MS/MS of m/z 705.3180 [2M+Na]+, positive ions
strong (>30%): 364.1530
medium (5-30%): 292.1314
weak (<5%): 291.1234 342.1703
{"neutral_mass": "341.1627", "formula": "C20H23NO4", "rdbe": "10", "smiles": "Cc1ccc(C(C)C(=O)Nc2ccc(C)c(OC(C)C(=O)O)c2)cc1", "instrument": "Bruker timsTOF Pro 2", "collision_energy": "stepped 20/40/60 eV", "ccs": "260.4"}
